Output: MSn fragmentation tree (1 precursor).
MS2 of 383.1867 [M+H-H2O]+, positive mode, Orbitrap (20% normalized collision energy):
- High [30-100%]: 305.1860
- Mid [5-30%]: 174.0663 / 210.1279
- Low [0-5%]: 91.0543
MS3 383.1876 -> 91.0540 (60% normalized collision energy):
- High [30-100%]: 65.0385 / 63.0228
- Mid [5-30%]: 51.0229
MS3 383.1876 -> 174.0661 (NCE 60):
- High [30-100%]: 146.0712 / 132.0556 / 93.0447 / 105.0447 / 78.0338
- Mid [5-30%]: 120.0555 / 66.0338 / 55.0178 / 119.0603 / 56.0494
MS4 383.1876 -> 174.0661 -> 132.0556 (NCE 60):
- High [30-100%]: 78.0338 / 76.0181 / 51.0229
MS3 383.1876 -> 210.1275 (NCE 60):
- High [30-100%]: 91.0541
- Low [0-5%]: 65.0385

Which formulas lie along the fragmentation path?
C24H23N4O+ -(C17H16N4O)-> C7H7+
C24H23N4O+ -(C15H15N)-> C9H8N3O+ -(C2H2O)-> C7H6N3+
C24H23N4O+ -(C9H7N3O)-> C15H16N+
Formula	C24H24N4O2
Smiles	O=C(CCc1nc2ncccc2[nH]1)N(Cc1ccccc1)CC(O)c1ccccc1
